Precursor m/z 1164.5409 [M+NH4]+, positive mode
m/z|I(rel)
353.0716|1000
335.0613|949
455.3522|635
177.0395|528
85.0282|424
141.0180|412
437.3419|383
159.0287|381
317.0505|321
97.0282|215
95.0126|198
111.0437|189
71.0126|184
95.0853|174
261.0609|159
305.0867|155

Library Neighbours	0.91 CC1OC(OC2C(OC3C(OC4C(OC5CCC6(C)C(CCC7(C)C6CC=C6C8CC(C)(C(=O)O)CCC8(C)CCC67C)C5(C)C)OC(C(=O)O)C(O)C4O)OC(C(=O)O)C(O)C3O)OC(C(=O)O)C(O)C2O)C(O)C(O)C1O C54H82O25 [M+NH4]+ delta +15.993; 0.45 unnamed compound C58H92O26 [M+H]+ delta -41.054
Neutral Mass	1146.5094
Formula	C54H82O26
Fragments	455.3522 C30H47O3+; 437.3419 C30H45O2+; 97.0282 C5H5O2+; 95.0126 C5H3O2+; 85.0282 C4H5O2+
Smiles	CC1OC(OC2C(OC3C(OC4C(OC5CCC6(C)C(CCC7(C)C6CC=C6C8CC(C)(C(=O)O)CCC8(C)CCC67C)C5(C)CO)OC(C(=O)O)C(O)C4O)OC(C(=O)O)C(O)C3O)OC(C(=O)O)C(O)C2O)C(O)C(O)C1O
Instrument	Orbitrap ID-X
Collision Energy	stepped or merged NCE 15/20/60
